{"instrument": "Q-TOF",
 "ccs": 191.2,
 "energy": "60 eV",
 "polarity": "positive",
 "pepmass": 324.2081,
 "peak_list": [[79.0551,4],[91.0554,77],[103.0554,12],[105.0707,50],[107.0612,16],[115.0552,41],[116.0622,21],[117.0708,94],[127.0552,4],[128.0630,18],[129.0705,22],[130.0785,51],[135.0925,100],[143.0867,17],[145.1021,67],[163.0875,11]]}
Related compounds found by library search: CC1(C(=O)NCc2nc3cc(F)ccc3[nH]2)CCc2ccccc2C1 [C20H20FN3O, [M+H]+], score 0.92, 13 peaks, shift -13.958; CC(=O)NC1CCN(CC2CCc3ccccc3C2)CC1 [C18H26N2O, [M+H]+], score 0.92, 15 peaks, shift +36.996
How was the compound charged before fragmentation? [M+H]+
Elemental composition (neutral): C20H25N3O
Top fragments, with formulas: 135.0925 C8H11N2+, 117.0708 C9H9+, 91.0554 C7H7+
What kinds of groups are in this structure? amide, benzene ring, pyrazole
Proposed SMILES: CC1(C)CC(NC(=O)Cc2n[nH]c3c2CCCC3)c2ccccc21
